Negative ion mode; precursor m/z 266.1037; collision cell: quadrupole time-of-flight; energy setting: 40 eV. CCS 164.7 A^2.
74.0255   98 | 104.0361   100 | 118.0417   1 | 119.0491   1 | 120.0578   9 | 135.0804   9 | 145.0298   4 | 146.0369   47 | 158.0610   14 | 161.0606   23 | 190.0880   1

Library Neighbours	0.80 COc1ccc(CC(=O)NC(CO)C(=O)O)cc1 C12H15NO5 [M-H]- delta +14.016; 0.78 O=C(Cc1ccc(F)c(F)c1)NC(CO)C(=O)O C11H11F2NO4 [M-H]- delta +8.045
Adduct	[M-H]-
Formula	C13H17NO5
Fragments	161.0606 C10H9O2-; 158.0610 C10H8NO-; 146.0369 C9H6O2-; 145.0298 C9H5O2-; 135.0804 C9H11O-; 120.0578 C8H8O-; 104.0361 C3H6NO3-; 74.0255 C2H4NO2-
Rdbe	6
Smiles	c1(OC)cc(CC(=O)NC(CO)C(=O)O)ccc1C
